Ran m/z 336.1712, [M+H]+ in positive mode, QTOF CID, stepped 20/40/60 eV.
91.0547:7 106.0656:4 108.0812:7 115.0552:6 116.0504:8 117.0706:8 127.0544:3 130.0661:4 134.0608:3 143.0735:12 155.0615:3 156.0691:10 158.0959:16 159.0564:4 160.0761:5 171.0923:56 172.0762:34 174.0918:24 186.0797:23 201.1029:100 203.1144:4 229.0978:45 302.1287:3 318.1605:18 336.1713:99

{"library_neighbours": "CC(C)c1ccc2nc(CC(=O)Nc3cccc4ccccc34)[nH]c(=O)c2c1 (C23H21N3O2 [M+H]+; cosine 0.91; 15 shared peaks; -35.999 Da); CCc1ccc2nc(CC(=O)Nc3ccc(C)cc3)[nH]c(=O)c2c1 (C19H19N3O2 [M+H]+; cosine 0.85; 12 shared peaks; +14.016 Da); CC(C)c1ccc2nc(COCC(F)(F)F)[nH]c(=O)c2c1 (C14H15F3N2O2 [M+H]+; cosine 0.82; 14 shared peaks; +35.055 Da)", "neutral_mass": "335.1634", "candidate_formulas": "C13H26F4NO2P (+0.6 ppm), C20H21N3O2 (+1.6 ppm), C18H26NO3P (-3.3 ppm), C16H27ClFNO3 (-7.2 ppm); 36 CHNOPSFCl formulas within 10 ppm", "formula": "C20H21N3O2", "groups": "amide; benzene ring; pyrimidine", "smiles": "Cc1ccc(NC(=O)Cc2nc3ccc(C(C)C)cc3c(=O)[nH]2)cc1", "name": "N-(4-methylphenyl)-2-[4-oxo-6-(propan-2-yl)-3,4-dihydroquinazolin-2-yl]acetamide"}
